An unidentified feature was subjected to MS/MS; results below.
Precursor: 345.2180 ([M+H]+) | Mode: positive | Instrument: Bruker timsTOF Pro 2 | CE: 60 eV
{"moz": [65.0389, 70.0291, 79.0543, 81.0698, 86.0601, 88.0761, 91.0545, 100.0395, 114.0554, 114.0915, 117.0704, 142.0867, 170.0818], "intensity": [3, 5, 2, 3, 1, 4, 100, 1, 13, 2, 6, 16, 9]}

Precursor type [M+H]+; M(neutral) = 345.2180 - 1.0073 = 344.2107 Da.
27 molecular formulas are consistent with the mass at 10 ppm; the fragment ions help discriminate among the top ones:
C13H28N8OS +0.1 ppm, 100%
C20H28N2O3 +2.1 ppm, 100%
C14H29N6O2P +5.1 ppm, 100%
Tied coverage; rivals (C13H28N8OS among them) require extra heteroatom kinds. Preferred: C20H28N2O3, +2.1 ppm, RDBE 8.
Top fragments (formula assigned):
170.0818 C8H12NO3+, loss of C12H17N
142.0867 C7H12NO2+, loss of C13H17NO
117.0704 C9H9+, loss of C11H20N2O3
114.0554 C5H8NO2+, loss of C15H21NO
91.0545 C7H7+, loss of C13H22N2O3; benzyl/tropylium
88.0761 C4H10NO+, loss of C16H19NO2
81.0698 C6H9+, loss of C14H20N2O3
70.0291 C3H4NO+, loss of C17H25NO2
Final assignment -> N-[cyclopentyl(phenyl)methyl]-4-(morpholin-4-yl)-4-oxobutanamide, C20H28N2O3, O=C(CCC(=O)N1CCOCC1)NC(c1ccccc1)C1CCCC1
